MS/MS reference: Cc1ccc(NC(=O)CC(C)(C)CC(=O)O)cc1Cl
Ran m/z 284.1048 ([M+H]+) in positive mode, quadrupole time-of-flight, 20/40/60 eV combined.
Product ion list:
266.095 <100> [C14H17ClNO2+]; 238.100 <39> [C13H17ClNO+]; 140.027 <38> [C7H7ClN+]; 168.021 <14> [C8H7ClNO+]; 142.042 <12> [C7H9ClN+]; 83.049 <9> [C5H7O+]; 125.016 <8> [C7H6Cl+]; 143.071 <6> [C7H11O3+]; 104.050 <6> [C7H6N+]; 113.016 <5> [C6H6Cl+]; 77.039 <4> [C6H5+]; 107.073 <3> [C7H9N+]; 196.089 <3> [C11H15ClN+]; 89.039 <3> [C7H5+]; 115.075 <2> [C6H11O2+]
